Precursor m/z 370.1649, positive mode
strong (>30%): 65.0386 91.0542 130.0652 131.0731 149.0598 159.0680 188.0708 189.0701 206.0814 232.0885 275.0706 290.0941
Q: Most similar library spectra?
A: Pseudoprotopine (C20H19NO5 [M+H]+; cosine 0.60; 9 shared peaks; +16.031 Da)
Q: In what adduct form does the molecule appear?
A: [M+H]+
Q: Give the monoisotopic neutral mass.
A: 369.1576
Q: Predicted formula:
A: C21H23NO5
Q: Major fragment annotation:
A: 290.0941 C19H14O3+, 91.0542 C7H7+
Q: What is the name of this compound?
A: Allocryptopine
Q: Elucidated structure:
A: COc1ccc2c(c1OC)CN(C)CCc1cc3c(cc1C(=O)C2)OCO3
Q: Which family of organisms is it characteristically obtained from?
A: Papaveraceae
Q: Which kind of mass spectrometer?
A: Orbitrap ID-X, MSn scans merged into one pseudo-MS2
Q: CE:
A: NCE 20/40/45/60 merged
